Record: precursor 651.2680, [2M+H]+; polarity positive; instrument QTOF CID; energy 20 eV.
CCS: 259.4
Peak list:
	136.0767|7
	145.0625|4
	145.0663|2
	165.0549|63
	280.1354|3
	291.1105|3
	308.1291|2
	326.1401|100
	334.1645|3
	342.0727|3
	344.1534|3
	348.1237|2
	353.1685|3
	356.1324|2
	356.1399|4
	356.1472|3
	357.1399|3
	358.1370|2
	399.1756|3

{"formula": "C19H19NO4", "fragments": "326.1401 C19H20NO4+; 165.0549 C9H9O3+; 136.0767 C8H10NO+", "smiles": "COc1ccc(C(NC(=O)c2ccc3c(c2)CCC3)C(=O)O)cc1"}
